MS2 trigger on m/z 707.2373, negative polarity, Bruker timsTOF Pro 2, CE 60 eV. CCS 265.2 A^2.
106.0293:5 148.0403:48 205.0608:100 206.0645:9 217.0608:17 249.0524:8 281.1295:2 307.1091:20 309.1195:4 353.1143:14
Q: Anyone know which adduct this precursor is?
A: [2M-H]-
Q: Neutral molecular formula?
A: C19H18N2O5
Q: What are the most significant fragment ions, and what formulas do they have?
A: 353.1143 C19H17N2O5-, 307.1091 C18H15N2O3-, 249.0524 C11H9N2O5-, 217.0608 C11H9N2O3-, 205.0608 C10H9N2O3-, 148.0403 C8H6NO2-, 106.0293 C6H4NO-
Q: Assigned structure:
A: O=C(O)CN(CCc1ccccc1)C(=O)c1ccc2c(c1)NC(=O)CO2
